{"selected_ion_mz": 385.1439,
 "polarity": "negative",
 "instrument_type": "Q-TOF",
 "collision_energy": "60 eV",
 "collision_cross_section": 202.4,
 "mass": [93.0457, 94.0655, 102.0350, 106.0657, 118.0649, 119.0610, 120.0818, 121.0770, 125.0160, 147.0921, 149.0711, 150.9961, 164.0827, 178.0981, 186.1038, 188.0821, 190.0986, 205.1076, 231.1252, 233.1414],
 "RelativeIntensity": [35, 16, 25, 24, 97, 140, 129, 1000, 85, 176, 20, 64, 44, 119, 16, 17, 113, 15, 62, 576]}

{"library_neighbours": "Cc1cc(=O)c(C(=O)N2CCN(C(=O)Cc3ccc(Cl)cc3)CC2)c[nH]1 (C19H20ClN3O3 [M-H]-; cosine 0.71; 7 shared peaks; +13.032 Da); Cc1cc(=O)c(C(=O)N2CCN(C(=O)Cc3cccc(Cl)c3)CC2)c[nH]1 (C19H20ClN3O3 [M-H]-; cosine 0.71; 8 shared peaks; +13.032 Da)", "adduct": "[M-H]-", "neutral_mass": "386.1510", "candidate_formulas": "C13H22F4N6OS (0.0 ppm), C20H23ClN4O2 (+0.6 ppm), C14H23F4N4O2P (+4.4 ppm), C23H27FS2 (-6.8 ppm), C17H26F4O3S (-7.0 ppm); 113 CHNOPSFCl formulas within 10 ppm", "formula": "C20H23ClN4O2", "fragments": "233.1414 C12H17N4O-, 178.0981 C9H12N3O-, 121.0770 C7H9N2-, 120.0818 C8H10N-, 119.0610 C7H7N2-", "rdbe": "11", "smiles": "O=C(Cc1ccc(Cl)cc1)N1CCN(C(=O)c2[nH]nc3c2CCCC3)CC1"}
